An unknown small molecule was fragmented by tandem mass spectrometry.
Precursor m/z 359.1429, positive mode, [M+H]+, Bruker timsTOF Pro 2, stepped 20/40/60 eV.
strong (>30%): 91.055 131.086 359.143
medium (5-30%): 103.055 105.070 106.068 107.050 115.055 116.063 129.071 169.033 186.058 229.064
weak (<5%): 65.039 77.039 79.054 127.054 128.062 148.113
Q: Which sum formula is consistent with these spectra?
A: C19H22N2O3S
Q: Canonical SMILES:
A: CS(=O)(=O)c1ccc(CNC(=O)NC2CC(c3ccccc3)C2)cc1
